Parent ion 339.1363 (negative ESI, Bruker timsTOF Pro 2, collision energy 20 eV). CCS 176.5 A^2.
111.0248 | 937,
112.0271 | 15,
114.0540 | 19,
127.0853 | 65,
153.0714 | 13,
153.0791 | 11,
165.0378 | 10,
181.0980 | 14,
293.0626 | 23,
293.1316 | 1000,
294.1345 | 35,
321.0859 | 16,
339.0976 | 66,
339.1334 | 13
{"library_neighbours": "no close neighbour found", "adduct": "[M+HCOO]-", "neutral_mass": "294.1380", "formula": "C15H19FN2O3", "precursor_ion": "C16H20FN2O5-", "smiles": "CC(Oc1ccc(F)cc1)C(=O)N1CCCC(C(N)=O)C1"}
